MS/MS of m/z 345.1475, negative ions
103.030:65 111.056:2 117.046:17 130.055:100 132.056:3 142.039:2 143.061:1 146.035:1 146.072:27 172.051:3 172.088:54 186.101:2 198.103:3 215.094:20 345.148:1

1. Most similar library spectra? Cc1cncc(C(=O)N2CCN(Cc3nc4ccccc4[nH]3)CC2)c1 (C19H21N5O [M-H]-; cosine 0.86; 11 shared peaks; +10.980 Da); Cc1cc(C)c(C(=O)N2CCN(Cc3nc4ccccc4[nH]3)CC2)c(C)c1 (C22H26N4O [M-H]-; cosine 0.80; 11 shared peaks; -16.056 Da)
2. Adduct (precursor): [M-H]-
3. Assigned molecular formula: C19H18N6O
4. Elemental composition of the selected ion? C19H17N6O-
5. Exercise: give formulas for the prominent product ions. 215.094 C11H11N4O-; 198.103 C12H12N3-; 172.088 C10H10N3-; 146.072 C8H8N3-; 130.055 C8H6N2-; 117.046 C7H5N2-; 103.030 C6H3N2-
6. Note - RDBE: 14
7. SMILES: N#Cc1ccc(C(=O)N2CCN(Cc3nc4ccccc4[nH]3)CC2)nc1
8. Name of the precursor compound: 6-{4-[(1H-1,3-benzodiazol-2-yl)methyl]piperazine-1-carbonyl}pyridine-3-carbonitrile
9. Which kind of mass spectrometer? Bruker timsTOF Pro 2
10. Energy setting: 40 eV
11. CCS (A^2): 182.0
